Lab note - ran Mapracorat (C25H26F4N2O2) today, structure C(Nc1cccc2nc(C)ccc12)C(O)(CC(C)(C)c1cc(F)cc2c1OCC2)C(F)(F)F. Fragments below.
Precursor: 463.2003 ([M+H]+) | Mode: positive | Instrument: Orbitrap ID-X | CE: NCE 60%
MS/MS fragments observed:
143.0733 / 13, 144.0811 / 12, 158.0842 / 29, 158.0971 / 7, 171.0922 / 100, 172.0999 / 93
254.0796 / 17, 283.1064 / 16
